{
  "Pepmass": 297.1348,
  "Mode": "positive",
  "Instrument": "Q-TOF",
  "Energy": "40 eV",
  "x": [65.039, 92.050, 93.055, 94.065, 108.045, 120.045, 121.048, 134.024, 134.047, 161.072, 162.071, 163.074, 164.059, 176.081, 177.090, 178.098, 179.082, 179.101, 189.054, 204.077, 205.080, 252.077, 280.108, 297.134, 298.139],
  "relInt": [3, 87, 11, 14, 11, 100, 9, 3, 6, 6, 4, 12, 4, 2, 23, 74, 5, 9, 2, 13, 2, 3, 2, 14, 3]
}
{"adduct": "[M+H]+", "formula": "C16H16N4O2", "groups": "amide; aniline nitrogen; benzene ring; pyridine", "smiles": "Cc1ncccc1C(=O)Nc1ccc2oc(N(C)C)nc2c1"}
